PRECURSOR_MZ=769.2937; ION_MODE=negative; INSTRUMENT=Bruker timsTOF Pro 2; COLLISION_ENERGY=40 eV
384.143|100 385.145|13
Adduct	[2M-H]-
Formula	C19H22F3NO4
Fragments	384.143 C19H21F3NO4-
